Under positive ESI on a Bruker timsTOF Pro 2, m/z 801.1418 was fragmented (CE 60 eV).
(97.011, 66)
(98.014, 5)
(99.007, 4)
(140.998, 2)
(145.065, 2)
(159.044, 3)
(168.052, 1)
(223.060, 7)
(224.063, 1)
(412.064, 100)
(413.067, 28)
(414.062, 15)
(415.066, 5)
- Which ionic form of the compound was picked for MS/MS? [2M+Na]+
- Neutral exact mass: 389.0756
- What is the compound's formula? C19H19NO4S2
- Give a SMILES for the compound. Cc1c(C(=O)N(Cc2cccs2)C2CCS(=O)(=O)C2)oc2ccccc12
